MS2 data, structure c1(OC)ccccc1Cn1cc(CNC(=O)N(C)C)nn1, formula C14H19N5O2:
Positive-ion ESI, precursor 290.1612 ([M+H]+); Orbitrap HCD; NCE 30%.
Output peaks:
DOMINANT: m/z 121.064
INTERMEDIATE: m/z 258.135	93.069
MINOR: m/z 161.035	152.082	119.060	109.065	91.054	46.065
